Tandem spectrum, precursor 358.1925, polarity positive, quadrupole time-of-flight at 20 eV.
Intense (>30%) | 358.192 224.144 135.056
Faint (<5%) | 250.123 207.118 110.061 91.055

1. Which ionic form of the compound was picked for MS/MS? [M+H]+
2. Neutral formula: C23H23N3O
3. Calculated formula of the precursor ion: C23H24N3O+
4. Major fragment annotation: 224.144 C16H18N+; 135.056 C7H7N2O+
5. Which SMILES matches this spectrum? c1cccc2c1CCN(C(=O)Nc1ccnc(C)c1)C2Cc1ccccc1
